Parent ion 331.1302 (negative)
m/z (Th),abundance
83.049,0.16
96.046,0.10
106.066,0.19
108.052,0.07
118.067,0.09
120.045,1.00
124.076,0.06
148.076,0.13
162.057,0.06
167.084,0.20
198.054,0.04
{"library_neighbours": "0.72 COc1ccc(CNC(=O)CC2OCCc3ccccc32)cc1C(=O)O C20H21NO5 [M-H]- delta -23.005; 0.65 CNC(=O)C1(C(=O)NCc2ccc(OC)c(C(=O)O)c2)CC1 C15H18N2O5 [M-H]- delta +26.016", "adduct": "[M-H]-", "candidate_formulas": "C9H22ClFN6O4 (-0.1 ppm), C17H20N2O5 (+0.8 ppm), C17H29ClS2 (-7.4 ppm), C11H25ClN2O7 (+7.4 ppm); 61 CHNOPSFCl formulas within 10 ppm", "formula": "C17H20N2O5", "smiles": "COc1ccc(CNC(=O)CCc2c(C)noc2C)cc1C(=O)O", "name": "5-{[3-(3,5-dimethyl-1,2-oxazol-4-yl)propanamido]methyl}-2-methoxybenzoic acid", "instrument": "Bruker timsTOF Pro 2", "collision_energy": "40 eV", "ccs": "188.1"}
